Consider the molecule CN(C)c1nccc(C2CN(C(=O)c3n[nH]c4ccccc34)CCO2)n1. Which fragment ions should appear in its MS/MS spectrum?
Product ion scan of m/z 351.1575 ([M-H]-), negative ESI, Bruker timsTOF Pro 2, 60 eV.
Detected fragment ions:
90.034 26
117.045 999
122.072 20
136.089 22
142.041 214
156.056 91
CCS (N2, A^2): 257.6
